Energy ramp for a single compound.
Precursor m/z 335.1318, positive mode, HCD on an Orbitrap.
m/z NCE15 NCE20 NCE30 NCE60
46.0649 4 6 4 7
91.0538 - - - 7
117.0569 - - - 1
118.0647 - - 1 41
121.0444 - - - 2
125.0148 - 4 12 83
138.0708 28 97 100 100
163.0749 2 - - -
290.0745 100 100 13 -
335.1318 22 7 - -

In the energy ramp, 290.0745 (C16H14ClFNO+) starts as the base peak and 138.0708 (C8H9FN+) ends as it.
Q: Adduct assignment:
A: [M+H]+
Q: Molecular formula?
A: C18H20ClFN2O
Q: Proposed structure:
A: CN(C)C(CNC(=O)Cc1ccc(Cl)cc1)c1ccc(F)cc1
